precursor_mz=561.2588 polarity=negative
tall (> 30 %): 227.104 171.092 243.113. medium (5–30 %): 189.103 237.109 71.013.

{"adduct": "[M+HCOO]-", "formula": "C29H35F3N2O3", "class": "Benzene and substituted derivatives / Trifluoromethylbenzenes", "smiles": "C1CCC(c2ccc(CON=C(C)c3ccc(CN4CC(C(=O)O)C4)c(CC)c3)cc2C(F)(F)F)CC1", "name": "Siponimod", "instrument": "Orbitrap ID-X", "collision_energy": "NCE 60"}
